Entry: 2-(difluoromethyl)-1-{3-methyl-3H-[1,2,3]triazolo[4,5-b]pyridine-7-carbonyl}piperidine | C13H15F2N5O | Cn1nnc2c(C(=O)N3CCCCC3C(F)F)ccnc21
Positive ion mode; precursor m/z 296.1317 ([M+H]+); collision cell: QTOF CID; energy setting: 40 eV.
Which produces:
# >30%
161.0465 [C7H5N4O+] 78.0339 [C5H4N+]
# 5-30%
133.0513 [C6H5N4+] 105.0452
